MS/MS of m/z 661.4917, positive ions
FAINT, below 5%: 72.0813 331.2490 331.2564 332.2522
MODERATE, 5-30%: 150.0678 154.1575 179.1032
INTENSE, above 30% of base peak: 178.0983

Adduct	[2M+H]+
Formula	C19H30N4O
Fragments	178.0983 C9H12N3O+, 154.1575 C10H20N+, 150.0678 C7H8N3O+
Smiles	CCn1nc(NC(=O)N(CC2CCCCC2)C2CC2)cc1C1CC1
Name	1-(cyclohexylmethyl)-1-cyclopropyl-3-(5-cyclopropyl-1-ethyl-1H-pyrazol-3-yl)urea
Instrument	Bruker timsTOF Pro 2
Collision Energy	60 eV
Ccs	274.1
